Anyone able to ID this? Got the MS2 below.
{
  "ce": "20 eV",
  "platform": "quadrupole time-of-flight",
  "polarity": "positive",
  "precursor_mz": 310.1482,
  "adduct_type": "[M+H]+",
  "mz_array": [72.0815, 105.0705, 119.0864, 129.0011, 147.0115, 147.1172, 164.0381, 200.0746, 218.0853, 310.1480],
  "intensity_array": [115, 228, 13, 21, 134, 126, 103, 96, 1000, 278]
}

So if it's [M+H]+, the molecule itself is 310.1482 - 1.0073 = 309.1409 Da.
Of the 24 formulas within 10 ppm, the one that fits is C16H23NO3S (+3.4 ppm, RDBE 6).
What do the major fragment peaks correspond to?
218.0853 C9H16NO3S+, loss of C7H8
200.0746 C9H14NO2S+, loss of C7H10O
164.0381 C5H10NO3S+, loss of C11H14
147.1172 C11H15+, loss of C5H9NO3S
147.0115 C5H7O3S+, loss of C11H17N
72.0815 C4H10N+, loss of C12H14O3S
Give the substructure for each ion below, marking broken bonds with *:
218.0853 *C(C)(C)CNC(=O)C1CCS(=O)(=O)C1
164.0381 *NC(=O)C1CCS(=O)(=O)C1
147.1172 *CC(C)(C)c1ccccc1C
147.0115 *C(=O)C1CCS(=O)(=O)C1
So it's Cc1ccccc1C(C)(C)CNC(=O)C1CCS(=O)(=O)C1, which fits C16H23NO3S.
